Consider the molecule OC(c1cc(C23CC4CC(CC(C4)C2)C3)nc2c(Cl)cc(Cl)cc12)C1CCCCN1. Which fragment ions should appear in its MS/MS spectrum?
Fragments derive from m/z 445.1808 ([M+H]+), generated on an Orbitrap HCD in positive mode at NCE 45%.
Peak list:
strong (>30%): 427.1705 [C25H29Cl2N2+] 84.0803 [C5H10N+]
medium (5-30%): 445.1809 [C25H31Cl2N2O+] 362.1075 [C20H22Cl2NO+] 135.1163 [C10H15+]
weak (<5%): 391.1934 [C25H28ClN2+] 82.0647 [C5H8N+]
